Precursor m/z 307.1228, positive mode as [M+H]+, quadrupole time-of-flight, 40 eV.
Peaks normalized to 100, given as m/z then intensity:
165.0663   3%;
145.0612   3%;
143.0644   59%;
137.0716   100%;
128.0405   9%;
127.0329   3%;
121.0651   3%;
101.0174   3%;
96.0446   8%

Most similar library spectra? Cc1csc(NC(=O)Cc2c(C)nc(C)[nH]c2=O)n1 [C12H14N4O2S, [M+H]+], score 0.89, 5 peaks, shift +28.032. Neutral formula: C14H18N4O2S. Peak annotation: 165.0663 C8H9N2O2+; 143.0644 C6H11N2S+; 137.0716 C7H9N2O+; 128.0405 C5H8N2S+; 127.0329 C5H7N2S+. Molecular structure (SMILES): Cc1nc(C)c(CC(=O)Nc2nc(C(C)C)cs2)c(=O)[nH]1.
